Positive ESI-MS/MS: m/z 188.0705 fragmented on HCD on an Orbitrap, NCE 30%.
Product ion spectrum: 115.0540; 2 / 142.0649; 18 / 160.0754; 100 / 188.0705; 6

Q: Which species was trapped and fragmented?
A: [M+H]+
Q: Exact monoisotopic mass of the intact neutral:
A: 187.0633
Q: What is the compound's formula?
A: C11H9NO2
Q: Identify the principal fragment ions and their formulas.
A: 160.0754 C10H10NO+, 142.0649 C10H8N+
Q: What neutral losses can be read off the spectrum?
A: CO (carbon monoxide) to 160.0754, CH2O2 (formic acid (or H2O + CO)) to 142.0649
Q: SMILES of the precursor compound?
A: Cc1cc(C(=O)O)nc2ccccc12
